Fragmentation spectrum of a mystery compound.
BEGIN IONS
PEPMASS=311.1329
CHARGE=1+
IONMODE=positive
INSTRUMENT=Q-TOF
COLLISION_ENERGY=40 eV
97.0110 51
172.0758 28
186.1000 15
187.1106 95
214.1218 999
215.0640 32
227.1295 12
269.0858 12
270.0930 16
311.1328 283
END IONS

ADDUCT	[M+H]+
FORMULA	C17H18N4S
SMILES	N(Cc1ccsc1)c1ccc(-c2nnc3n2CCCC3)cc1
NAME	N-[(thiophen-3-yl)methyl]-4-{5H,6H,7H,8H-[1,2,4]triazolo[4,3-a]pyridin-3-yl}aniline
